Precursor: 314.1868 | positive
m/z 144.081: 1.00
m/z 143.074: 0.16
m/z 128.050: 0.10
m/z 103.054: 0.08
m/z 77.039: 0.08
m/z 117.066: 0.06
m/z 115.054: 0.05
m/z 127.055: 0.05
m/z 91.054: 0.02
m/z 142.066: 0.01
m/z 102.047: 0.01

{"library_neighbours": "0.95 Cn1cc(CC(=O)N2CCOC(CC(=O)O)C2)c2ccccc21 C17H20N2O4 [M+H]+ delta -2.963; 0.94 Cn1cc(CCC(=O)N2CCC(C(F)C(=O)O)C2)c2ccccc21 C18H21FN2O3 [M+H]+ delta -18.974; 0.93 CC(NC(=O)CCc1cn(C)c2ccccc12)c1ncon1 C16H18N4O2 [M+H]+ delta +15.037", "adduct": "[M+H]+", "neutral_mass": "313.1790", "formula": "C18H23N3O2", "groups": "amide, lactam, benzene ring, indole", "smiles": "CN1CCCN(C(=O)CCc2cn(C)c3ccccc23)CC1=O", "instrument": "Bruker timsTOF Pro 2", "collision_energy": "60 eV", "ccs": "163.5"}
